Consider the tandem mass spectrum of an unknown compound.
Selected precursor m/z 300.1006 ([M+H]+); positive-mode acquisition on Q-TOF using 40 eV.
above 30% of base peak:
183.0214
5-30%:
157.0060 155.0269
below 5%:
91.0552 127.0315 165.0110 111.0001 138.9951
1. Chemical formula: C14H18ClNO4
2. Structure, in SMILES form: Clc1cc2c(cc1CN1CC(O)C(CO)C1)OCCO2
